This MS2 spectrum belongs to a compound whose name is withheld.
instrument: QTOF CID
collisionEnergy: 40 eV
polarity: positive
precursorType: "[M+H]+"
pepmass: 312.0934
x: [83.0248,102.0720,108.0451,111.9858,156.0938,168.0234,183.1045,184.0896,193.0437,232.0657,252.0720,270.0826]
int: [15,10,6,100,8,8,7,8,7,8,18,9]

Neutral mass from [M+H]+: 312.0934 - 1.0073 = 311.0861 Da.
Taking C12H14FN5O2S from the 51 candidates at 10 ppm (+2.9 ppm error, RDBE 8).
Subformula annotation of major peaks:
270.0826 C10H13FN5OS+, loss of C2H2O
252.0720 C10H11FN5S+, loss of C2H4O2
184.0896 C8H14N3S+, loss of C4HFN2O2
183.1045 C8H12FN4+, loss of C4H3NO2S
156.0938 C7H11FN3+, loss of C5H4N2O2S
102.0720 C5H9FN+, loss of C7H6N4O2S
Give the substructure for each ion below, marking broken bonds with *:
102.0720 *CC1CC(F)CN1*
Structure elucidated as Cc1nnc(N2CC(F)CC2CNC(=O)c2cscn2)o1; its formula is C12H14FN5O2S.
